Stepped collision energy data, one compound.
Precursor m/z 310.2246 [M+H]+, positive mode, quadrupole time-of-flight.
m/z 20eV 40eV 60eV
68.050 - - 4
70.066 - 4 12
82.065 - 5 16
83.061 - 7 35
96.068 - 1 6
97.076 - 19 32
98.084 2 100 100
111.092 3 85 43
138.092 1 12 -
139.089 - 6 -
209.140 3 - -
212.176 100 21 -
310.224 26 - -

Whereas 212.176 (C11H22N3O+) is the most intense fragment under gentle conditions, 98.084 (C5H10N2+) prevails under harsh ones.
Note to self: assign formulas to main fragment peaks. 212.176 C11H22N3O+; 138.092 C8H12NO+; 111.092 C6H11N2+; 98.084 C5H10N2+; 97.076 C5H9N2+; 83.061 C4H7N2+; 82.065 C5H8N+; 70.066 C4H8N+. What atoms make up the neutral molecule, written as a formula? C15H27N5O2. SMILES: CCc1nnc(CN2CCN(CC(=O)NCC(C)C)CC2)o1.
